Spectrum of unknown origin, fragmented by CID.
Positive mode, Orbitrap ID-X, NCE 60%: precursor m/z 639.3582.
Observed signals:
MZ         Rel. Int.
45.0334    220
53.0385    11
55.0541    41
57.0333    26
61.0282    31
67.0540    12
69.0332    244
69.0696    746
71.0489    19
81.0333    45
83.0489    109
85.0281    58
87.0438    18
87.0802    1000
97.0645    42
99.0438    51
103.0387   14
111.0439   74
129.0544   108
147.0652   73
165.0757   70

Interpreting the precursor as [M+H]+ gives M = 639.3582 - 1.0073, i.e. 638.3509 Da.
Neutral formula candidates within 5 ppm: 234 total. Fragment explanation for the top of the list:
C22H49F3N10O6S 0.0 ppm, 100%
C24H47FN10O9 -0.4 ppm, 100%
C30H54O14 -0.7 ppm, 100%
C36H56Cl2O5 +0.7 ppm, 100%
Fragment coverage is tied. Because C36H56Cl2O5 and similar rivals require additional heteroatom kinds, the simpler C30H54O14 is chosen (-0.7 ppm; RDBE 4).
Can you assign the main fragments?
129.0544 C6H9O3+, loss of C24H46O11
111.0439 C6H7O2+, loss of C24H48O12
87.0802 C5H11O+, loss of C25H44O13
83.0489 C5H7O+, loss of C25H48O13
69.0696 C5H9+, loss of C25H46O14
69.0332 C4H5O+, loss of C26H50O13
45.0334 C2H5O+, loss of C28H50O13
Structural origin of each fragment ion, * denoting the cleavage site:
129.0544 *OC(=O)C(O)C(C)CC
87.0802 *C(O)C(C)CC
What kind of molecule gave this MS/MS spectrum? Peptidomimetics / Depsipeptides
Formula C30H54O14 - structure CCC(C)C(O)C(=O)OC(C(=O)OC(C(=O)OC(C(=O)OCC(O)C(O)C(O)C(O)CO)C(C)CC)C(C)CC)C(C)CC.
